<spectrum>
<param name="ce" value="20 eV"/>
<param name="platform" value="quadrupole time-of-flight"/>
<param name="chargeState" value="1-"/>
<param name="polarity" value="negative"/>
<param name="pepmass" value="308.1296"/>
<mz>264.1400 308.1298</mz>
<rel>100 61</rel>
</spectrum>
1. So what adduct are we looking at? [M-H]-
2. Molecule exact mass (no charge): 309.1365
3. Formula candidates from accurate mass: C19H19NO3 (+1.2 ppm), C13H25Cl2N3O (-1.9 ppm), C13H21F2NO5 (-6.2 ppm), C9H17F6N5 (-6.3 ppm); 32 CHNOPSFCl formulas within 10 ppm
4. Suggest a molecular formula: C19H19NO3
5. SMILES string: O=C(O)c1ccc(C(=O)N2CCCC(c3ccccc3)C2)cc1
